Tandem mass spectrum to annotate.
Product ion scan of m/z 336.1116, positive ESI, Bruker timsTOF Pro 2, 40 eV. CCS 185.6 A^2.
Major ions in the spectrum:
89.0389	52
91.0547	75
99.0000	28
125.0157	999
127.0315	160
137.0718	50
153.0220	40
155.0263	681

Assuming [M+H]+, what neutral mass results? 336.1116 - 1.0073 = 335.1043 Da.
Mass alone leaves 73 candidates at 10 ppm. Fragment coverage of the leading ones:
C11H15F2N5O5 +0.6 ppm, 100%
C16H18ClN3O3 +2.0 ppm, 100%
C12H19F2N5S2 -2.0 ppm, 100%
C15H18N3O4P +2.5 ppm, 100%
Fragment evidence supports C16H18ClN3O3 and C11H15F2N5O5 equally; accepted formula C16H18ClN3O3 at +2.0 ppm with RDBE 9.
Annotated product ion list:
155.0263 C8H8ClO+, loss of C8H11N3O2
127.0315 C7H8Cl+, loss of C9H11N3O3
125.0157 C7H6Cl+, loss of C9H13N3O3; chlorobenzyl
91.0547 C7H7+, loss of C9H12ClN3O3; benzyl/tropylium
89.0389 C7H5+, loss of C9H14ClN3O3
These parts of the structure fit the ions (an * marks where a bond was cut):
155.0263 *Cc1cc(Cl)ccc1OC
127.0315 *Cc1cc(Cl)ccc1*
125.0157 *Cc1cc(Cl)ccc1*
Pretty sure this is N-[(5-chloro-2-methoxyphenyl)methyl]-2-{2H,4H,6H,7H-pyrano[4,3-c]pyrazol-2-yl}acetamide, C16H18ClN3O3, SMILES c1(OC)ccc(Cl)cc1CNC(=O)Cn1cc2c(n1)CCOC2.
